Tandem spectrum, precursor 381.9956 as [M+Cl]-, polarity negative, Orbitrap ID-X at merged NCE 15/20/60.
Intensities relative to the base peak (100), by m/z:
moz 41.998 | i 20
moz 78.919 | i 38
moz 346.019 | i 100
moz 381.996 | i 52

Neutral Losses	ClH (hydrogen chloride) to 346.019
Formula	C15H14BrN3O2
Smiles	O=C(NCCNC(=O)c1ccccc1Br)c1ccncc1
